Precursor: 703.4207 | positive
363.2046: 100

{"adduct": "[2M+Na]+", "neutral_mass": "340.2151", "formula": "C21H28N2O2", "fragments": "363.2046 C21H28N2NaO2+", "smiles": "O=C(NC1CCOC12CCCC2)N1CC2CC(c3ccccc3)C2C1", "instrument": "Bruker timsTOF Pro 2", "collision_energy": "60 eV", "ccs": "267.2"}
